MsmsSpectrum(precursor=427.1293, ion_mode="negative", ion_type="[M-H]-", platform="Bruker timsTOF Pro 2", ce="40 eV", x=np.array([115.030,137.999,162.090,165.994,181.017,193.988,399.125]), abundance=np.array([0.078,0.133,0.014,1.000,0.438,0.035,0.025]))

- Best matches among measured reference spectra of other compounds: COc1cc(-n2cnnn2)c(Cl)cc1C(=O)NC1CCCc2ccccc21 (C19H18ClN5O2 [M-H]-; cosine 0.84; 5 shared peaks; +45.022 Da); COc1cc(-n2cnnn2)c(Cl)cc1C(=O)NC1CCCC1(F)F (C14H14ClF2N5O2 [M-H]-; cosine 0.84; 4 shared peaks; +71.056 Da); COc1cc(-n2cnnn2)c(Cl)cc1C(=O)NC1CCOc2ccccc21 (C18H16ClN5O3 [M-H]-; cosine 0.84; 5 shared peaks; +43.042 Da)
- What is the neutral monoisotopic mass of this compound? 428.1364
- MolecularFormula: C20H21ClN6O3
- Propose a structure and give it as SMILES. c1(CNC(=O)c2cc(Cl)c(-n3cnnn3)cc2OC)ccc(NC(=O)C(C)C)cc1
